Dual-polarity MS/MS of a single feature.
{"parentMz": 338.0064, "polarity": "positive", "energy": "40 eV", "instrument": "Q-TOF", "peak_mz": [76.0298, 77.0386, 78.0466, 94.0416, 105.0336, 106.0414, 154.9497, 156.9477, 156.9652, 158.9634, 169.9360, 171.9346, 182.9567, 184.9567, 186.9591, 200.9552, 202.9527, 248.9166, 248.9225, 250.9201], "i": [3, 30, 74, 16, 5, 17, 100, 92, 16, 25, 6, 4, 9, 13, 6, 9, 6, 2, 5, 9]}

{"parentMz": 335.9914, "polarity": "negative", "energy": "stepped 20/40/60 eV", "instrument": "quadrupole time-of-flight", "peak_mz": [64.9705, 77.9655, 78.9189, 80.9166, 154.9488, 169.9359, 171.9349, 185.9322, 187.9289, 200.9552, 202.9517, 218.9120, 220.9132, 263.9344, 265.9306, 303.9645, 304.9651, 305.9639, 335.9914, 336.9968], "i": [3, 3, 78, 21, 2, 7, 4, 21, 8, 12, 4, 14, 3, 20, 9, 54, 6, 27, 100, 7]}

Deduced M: 336.9991 from 338.0064 as [M+H]+; 336.9987 from 335.9914 as [M-H]-.
Q: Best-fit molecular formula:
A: C11H16BrNO4S
Q: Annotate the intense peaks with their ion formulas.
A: from the [M+H]+ precursor, 156.9652 C6H6Br+; 154.9497 C6H4Br+; 106.0414 C7H6O+; 78.0466 C6H6+; 77.0386 C6H5+
Q: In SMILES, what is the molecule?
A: CCC(CO)NS(=O)(=O)c1cc(Br)ccc1OC
Q: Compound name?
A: 5-bromo-N-(1-hydroxybutan-2-yl)-2-methoxybenzene-1-sulfonamide
